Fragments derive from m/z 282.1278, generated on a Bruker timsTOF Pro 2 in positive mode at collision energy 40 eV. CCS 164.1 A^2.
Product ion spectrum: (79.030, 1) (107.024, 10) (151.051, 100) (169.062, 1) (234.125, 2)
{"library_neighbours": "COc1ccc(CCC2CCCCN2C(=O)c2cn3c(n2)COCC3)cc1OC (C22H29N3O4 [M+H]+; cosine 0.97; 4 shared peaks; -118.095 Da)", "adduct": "[M+H]+", "candidate_formulas": "C10H20FN3O3S (-1.5 ppm), C13H19N3O2S (+2.6 ppm), C11H24NO3PS (-3.3 ppm), C11H21FNO4P (+4.6 ppm), C8H20ClN7S (+5.6 ppm); 20 CHNOPSFCl formulas within 10 ppm", "formula": "C13H19N3O2S", "fragments": "151.051 C7H7N2O2+; 107.024 C5H3N2O+", "smiles": "CSCC1CCCN1C(=O)c1cn2c(n1)COCC2", "name": "1-{5H,6H,8H-imidazo[2,1-c][1,4]oxazine-2-carbonyl}-2-[(methylsulfanyl)methyl]pyrrolidine"}
